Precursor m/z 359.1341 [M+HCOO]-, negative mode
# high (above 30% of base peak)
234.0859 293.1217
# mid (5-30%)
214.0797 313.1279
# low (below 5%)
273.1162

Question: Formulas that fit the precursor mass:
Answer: C10H23ClN4O5 (+0.6 ppm), C14H17F3N4O (+1.4 ppm), C13H22ClF3N2O (-4.4 ppm), C15H26Cl2F2 (-6.6 ppm), C9H20F2N6O2S (+7.1 ppm); 43 CHNOPSFCl formulas within 10 ppm
Question: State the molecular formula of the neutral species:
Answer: C14H17F3N4O
Question: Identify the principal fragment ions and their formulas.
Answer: 313.1279 C14H16F3N4O-, 293.1217 C14H15F2N4O-, 234.0859 C9H11F3N3O-
Question: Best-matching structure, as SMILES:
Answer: Cc1nn(CC(F)(F)F)c(C)c1CC(=O)NCc1ccc[nH]1
Question: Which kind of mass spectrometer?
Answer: Bruker timsTOF Pro 2
Question: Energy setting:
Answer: 20 eV
Question: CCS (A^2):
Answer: 176.1
